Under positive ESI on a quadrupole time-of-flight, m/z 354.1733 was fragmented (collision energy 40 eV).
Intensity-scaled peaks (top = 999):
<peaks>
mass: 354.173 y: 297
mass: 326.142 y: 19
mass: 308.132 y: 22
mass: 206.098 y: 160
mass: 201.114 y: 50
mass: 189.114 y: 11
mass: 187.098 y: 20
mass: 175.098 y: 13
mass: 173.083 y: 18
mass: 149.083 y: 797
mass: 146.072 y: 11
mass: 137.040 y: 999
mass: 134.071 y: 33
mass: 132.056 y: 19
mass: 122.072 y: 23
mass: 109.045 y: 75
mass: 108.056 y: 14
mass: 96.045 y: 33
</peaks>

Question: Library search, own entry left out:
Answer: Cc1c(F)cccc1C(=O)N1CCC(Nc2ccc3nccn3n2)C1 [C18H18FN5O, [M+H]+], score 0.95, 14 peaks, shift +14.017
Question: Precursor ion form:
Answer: [M+H]+
Question: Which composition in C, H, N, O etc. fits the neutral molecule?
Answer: C19H20FN5O
Question: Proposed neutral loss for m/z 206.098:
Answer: C7H8N4
Question: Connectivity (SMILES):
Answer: Cc1cn2nc(NC3CCN(C(=O)c4ccc(F)c(C)c4)C3)ccc2n1
